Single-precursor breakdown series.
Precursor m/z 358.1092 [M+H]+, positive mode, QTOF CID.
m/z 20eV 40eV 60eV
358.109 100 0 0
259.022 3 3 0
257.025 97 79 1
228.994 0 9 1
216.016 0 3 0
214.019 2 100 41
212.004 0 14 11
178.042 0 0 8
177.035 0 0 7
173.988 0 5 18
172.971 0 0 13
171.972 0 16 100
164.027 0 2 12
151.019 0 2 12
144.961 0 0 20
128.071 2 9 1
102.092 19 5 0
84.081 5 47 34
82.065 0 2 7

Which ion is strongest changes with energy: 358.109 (C16H22Cl2N3O2+) at the low end, 171.972 (C7H4Cl2N+) at the high end.
{"fragments": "257.025 C11H11Cl2N2O+, 214.019 C10H10Cl2N+, 212.004 C10H8Cl2N+, 173.988 C7H6Cl2N+, 171.972 C7H4Cl2N+, 164.027 C9H7ClN+, 144.961 C6H3Cl2+, 102.092 C5H12NO+", "formula": "C16H21Cl2N3O2", "smiles": "CC1(O)CCN(C(=O)NC2CCN(c3ccc(Cl)cc3Cl)C2)C1"}
